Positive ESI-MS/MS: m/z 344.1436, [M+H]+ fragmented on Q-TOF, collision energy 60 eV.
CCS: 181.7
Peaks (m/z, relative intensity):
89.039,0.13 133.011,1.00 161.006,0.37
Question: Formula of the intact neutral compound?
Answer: C18H21N3O2S
Question: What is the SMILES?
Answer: O=C(c1ccc2sccc2c1)N1CCC(N2CCCNC2=O)CC1
Question: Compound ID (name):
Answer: 1-[1-(1-benzothiophene-5-carbonyl)piperidin-4-yl]-1,3-diazinan-2-one
